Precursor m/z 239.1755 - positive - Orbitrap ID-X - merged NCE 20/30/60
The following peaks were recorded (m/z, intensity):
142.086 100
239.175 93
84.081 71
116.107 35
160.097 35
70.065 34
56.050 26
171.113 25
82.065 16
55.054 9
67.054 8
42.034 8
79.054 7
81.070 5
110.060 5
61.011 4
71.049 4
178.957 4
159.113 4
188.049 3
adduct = [M+H-H2O]+
formula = C13H24N2O3
smiles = COC1CCCN(C(=O)NCCC2(O)CCC2)C1
